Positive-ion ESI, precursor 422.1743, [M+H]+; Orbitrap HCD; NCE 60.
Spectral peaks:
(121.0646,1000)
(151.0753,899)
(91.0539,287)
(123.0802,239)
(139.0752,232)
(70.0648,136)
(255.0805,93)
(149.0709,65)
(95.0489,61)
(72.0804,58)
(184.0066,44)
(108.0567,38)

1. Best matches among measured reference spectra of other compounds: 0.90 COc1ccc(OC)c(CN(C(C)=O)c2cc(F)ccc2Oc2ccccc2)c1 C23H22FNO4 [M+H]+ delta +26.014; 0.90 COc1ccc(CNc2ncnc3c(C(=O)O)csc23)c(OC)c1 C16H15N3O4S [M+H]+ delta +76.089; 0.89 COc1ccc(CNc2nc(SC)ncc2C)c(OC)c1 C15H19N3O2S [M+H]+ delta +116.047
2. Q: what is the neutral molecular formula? C20H27N3O5S
3. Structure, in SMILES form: COc1ccc(OC)c(CNC(=O)c2[nH]c(C)c(S(=O)(=O)N3CCCC3)c2C)c1
4. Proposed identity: N-[(2,5-DIMETHOXYPHENYL)METHYL]-3,5-DIMETHYL-4-(PYRROLIDINE-1-SULFONYL)-1H-PYRROLE-2-CARBOXAMIDE
